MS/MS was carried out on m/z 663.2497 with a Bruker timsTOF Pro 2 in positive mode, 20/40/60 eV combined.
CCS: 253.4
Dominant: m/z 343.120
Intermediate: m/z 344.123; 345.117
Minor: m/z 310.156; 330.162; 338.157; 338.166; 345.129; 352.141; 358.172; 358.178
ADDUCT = [2M+Na]+
FORMULA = C15H20N4O2S
PRECURSOR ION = C30H40N8NaO4S2+
